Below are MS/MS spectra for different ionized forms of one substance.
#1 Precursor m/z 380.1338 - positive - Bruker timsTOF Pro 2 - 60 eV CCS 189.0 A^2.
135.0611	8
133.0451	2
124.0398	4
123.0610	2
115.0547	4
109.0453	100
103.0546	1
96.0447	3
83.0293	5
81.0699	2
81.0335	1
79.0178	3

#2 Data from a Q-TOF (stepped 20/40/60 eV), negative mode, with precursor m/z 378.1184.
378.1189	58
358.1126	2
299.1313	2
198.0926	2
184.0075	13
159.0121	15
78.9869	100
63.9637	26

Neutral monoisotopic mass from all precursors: 379.1265 from 380.1338 as [M+H]+, 379.1257 from 378.1184 as [M-H]-.
- Deduce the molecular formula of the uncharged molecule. C19H22FNO4S
- Annotated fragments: from the [M-H]- precursor, 184.0075 C7H6NO3S-, 159.0121 C6H7O3S-, 78.9869 CH3O2S-, 63.9637 O2S-
- Structure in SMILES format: CS(=O)(=O)Cc1ccc(C(=O)NC(c2ccccc2F)C2CCCC2)o1
- Can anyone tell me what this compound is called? N-[cyclopentyl(2-fluorophenyl)methyl]-5-(methanesulfonylmethyl)furan-2-carboxamide
